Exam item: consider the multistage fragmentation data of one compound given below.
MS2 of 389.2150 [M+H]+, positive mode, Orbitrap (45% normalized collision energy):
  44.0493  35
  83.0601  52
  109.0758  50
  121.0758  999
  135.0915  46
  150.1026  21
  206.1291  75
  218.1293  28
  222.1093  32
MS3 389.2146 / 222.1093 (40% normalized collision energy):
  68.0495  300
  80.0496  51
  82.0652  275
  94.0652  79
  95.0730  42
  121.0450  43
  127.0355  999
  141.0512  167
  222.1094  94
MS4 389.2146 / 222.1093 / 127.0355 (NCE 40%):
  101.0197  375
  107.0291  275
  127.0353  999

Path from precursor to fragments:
C21H27F2N4O+, minus C8H13N3O gives C13H14F2N+, minus C6H9N gives C7H5F2+
Provide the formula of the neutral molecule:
C21H26F2N4O
Structure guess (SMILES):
Cn1ccnc1C1CN(CCCc2c(F)cccc2F)CC1NC(=O)C1CC1
